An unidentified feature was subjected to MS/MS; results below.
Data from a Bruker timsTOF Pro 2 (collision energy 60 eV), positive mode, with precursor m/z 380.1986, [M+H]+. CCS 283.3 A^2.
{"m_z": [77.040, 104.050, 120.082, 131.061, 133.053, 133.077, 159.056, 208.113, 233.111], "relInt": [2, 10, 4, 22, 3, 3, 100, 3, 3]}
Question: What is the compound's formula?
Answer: C22H25N3O3
Question: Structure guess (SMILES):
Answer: Cc1ccn2ncc(C(=O)NC(Cc3ccccc3)C(=O)OC(C)(C)C)c2c1
